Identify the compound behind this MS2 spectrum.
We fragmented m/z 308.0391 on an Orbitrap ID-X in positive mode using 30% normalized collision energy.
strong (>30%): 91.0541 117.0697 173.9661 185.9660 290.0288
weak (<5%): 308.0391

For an [M+H]+ ion, the uncharged species has mass 308.0391 - 1.0073 = 307.0318 Da.
Allowing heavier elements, C13H14BrN3O fits at -0.7 ppm (RDBE 8).
The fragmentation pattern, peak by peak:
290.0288 C13H13BrN3+, loss of water (H2O)
185.9660 C5H5BrN3+, loss of C8H10O
173.9661 C4H5BrN3+, loss of C9H10O
117.0697 C9H9+, loss of C4H6BrN3O
91.0541 C7H7+, loss of C6H8BrN3O; benzyl/tropylium
Possible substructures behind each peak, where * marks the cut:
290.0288 *C(CNc1ncc(Br)cn1)Cc1ccccc1
185.9660 *CNc1ncc(Br)cn1
173.9661 *Nc1ncc(Br)cn1
117.0697 *CC(*)Cc1ccccc1
In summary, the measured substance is OC(CNc1ncc(Br)cn1)Cc1ccccc1, of composition C13H14BrN3O.
